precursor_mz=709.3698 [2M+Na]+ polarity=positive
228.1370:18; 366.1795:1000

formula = C19H25N3O3
precursor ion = C38H50N6NaO6+
name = 2-(4-methoxyphenyl)-N-[(5-methyl-1,2-oxazol-3-yl)methyl]azepane-1-carboxamide
smiles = COc1ccc(C2CCCCCN2C(=O)NCc2cc(C)on2)cc1
instrument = Bruker timsTOF Pro 2
collision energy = 40 eV
ccs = 269.8
